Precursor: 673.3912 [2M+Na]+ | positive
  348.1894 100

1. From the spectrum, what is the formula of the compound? C16H27N3O4
2. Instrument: Bruker timsTOF Pro 2
3. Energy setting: 40 eV
4. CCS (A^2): 256.6
